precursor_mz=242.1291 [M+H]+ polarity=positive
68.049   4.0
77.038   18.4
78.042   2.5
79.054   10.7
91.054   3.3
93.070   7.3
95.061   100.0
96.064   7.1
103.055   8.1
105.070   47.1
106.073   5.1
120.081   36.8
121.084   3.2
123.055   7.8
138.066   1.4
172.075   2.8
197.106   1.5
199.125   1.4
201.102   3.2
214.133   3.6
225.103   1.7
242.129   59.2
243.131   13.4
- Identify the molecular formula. C14H15N3O
- Give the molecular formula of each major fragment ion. 123.055 C6H7N2O+; 120.081 C8H10N+; 105.070 C8H9+; 103.055 C8H7+; 95.061 C5H7N2+; 93.070 C7H9+; 79.054 C6H7+; 77.038 C6H5+
- Compute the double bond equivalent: 9
- Translate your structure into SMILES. Cc1cccc(CNC(=O)c2cnc(C)cn2)c1
- Which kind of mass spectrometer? Bruker timsTOF Pro 2
- CE: stepped 20/40/60 eV
- Collision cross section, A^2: 167.9
